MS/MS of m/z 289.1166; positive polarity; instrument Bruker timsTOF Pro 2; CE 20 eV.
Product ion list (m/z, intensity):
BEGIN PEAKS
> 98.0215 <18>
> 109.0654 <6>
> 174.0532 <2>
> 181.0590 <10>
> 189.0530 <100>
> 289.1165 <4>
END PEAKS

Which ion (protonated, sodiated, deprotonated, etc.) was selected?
[M+H]+
exact_mass_neutral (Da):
288.1086
Give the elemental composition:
C13H15F3N2O2
What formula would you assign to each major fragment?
189.0530 C9H8F3O+; 181.0590 C6H8F3N2O+; 109.0654 C7H9O+; 98.0215 C2H3F3N+
Which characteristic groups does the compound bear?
methoxy; urea; benzene ring; trifluoromethyl
Structure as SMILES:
C=CCNC(=O)NC(c1ccc(OC)cc1)C(F)(F)F
Q: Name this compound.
3-(prop-2-en-1-yl)-1-[2,2,2-trifluoro-1-(4-methoxyphenyl)ethyl]urea
